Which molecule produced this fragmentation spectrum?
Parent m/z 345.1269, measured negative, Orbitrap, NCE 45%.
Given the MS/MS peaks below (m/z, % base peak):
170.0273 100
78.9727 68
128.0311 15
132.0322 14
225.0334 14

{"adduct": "[M-H]-", "neutral_mass": "346.1351", "fragments": "225.0334 C9H9N2O3S-, 170.0273 C7H8NO2S-, 78.9727 HNO2S-", "formula": "C18H22N2O3S", "rdbe": "9", "smiles": "CCC(C(=O)NCCc1ccc(S(N)(=O)=O)cc1)c1ccccc1"}
